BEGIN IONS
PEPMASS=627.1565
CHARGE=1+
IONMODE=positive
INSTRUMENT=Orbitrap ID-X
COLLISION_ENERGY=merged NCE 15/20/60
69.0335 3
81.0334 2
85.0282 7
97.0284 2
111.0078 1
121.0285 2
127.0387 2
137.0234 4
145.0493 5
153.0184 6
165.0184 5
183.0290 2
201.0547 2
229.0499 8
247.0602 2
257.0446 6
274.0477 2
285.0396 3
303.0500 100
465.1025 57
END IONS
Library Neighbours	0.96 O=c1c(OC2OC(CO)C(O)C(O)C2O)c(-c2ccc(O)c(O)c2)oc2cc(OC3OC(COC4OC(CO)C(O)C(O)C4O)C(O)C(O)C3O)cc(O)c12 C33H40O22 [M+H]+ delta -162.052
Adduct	[M+H]+
Formula	C27H30O17
Diagnostic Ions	153.0184 = flavonoid A-ring RDA ion (1,3A+)
Class	Phenylpropanoids and polyketides > Flavonoids > Flavonoid glycosides
Np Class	Shikimates and Phenylpropanoids / Flavonoids
Smiles	O=c1c(OC2OC(CO)C(O)C(O)C2O)c(-c2ccc(OC3OC(CO)C(O)C(O)C3O)c(O)c2)oc2cc(O)cc(O)c12
Name	Quercetin 3,4'-diglucoside
